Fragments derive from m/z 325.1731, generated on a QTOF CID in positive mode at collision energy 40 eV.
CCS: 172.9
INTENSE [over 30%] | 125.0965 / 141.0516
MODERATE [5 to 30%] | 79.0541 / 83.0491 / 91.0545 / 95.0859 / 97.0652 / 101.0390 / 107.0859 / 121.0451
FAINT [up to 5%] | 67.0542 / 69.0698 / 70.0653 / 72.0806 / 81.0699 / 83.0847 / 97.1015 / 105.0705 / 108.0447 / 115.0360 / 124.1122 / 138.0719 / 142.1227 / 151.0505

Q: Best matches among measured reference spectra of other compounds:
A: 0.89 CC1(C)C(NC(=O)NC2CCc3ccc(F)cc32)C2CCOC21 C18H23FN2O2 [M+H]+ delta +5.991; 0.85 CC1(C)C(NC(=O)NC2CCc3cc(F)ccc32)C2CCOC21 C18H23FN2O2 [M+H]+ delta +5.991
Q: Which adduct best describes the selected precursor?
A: [M+H]+
Q: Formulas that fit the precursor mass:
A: C12H28N4O2S2 (+1.4 ppm), C17H22F2N2O2 (+2.7 ppm), C7H20F4N8O2 (+4.0 ppm), C12H23ClF2N6 (+5.4 ppm), C22H22F2 (-9.7 ppm); 32 CHNOPSFCl formulas within 10 ppm
Q: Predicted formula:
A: C17H22F2N2O2
Q: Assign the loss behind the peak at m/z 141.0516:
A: C9H16N2O2
Q: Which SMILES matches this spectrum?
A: CC(NC(=O)NC1C2CCOC2C1(C)C)c1ccc(F)c(F)c1
